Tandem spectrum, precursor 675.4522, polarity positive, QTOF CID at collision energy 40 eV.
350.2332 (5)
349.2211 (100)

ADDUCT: [2M+Na]+
FORMULA: C16H30N4O3
FRAGMENTS: 349.2211 C16H30N4NaO3+
